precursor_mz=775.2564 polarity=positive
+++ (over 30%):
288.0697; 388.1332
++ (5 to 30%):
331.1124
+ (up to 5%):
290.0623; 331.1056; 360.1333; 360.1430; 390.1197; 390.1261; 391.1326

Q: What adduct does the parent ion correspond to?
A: [2M+H]+
Q: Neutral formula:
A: C19H21N3O4S
Q: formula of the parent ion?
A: C38H43N6O8S2+
Q: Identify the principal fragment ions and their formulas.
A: 288.0697 C15H14NO3S+
Q: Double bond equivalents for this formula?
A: 11
Q: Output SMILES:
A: Cc1ccc(C)c(S(=O)(=O)Nc2ccc(C(=O)N3CCNC(=O)C3)cc2)c1
Q: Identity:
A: 2,5-dimethyl-N-[4-(3-oxopiperazine-1-carbonyl)phenyl]benzene-1-sulfonamide
Q: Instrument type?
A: Bruker timsTOF Pro 2
Q: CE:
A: 20/40/60 eV combined
Q: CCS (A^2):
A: 274.8
